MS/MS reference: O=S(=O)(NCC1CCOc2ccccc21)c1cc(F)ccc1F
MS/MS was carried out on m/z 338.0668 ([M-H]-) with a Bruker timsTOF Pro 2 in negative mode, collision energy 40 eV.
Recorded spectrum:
(191.994 100)(C6H4F2NO2S-) (113.021 81)(C6H3F2-) (176.983 33)(C6H3F2O2S-) (128.032 29) (133.066 26)(C9H9O-) (77.966 16)(NO2S-) (171.987 14)(C6H3FNO2S-) (158.992 14)(C6H4FO2S-) (93.015 11)(C6H2F-) (95.031 8)(C6H4F-) (108.025 3)
